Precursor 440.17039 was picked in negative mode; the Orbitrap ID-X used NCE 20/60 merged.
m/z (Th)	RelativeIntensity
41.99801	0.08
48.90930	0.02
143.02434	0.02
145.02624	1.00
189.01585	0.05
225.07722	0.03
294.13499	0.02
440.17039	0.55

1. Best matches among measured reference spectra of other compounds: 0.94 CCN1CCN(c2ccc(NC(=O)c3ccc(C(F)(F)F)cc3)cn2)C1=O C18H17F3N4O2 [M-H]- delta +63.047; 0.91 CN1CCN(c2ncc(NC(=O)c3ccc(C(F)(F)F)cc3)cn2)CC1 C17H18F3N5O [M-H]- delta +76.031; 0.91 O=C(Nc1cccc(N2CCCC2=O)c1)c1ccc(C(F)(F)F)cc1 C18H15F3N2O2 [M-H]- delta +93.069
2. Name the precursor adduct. [M-H]-
3. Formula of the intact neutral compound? C23H22F3N5O
4. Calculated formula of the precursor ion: C23H21F3N5O-
5. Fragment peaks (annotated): 225.07722 C12H9N4O-, 41.99801 CNO-
6. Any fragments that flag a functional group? 41.99801 = cyanate
7. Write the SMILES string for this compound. CN1CCN(c2ccc(-c3cccc(NC(=O)c4ccc(C(F)(F)F)cc4)c3)nn2)CC1
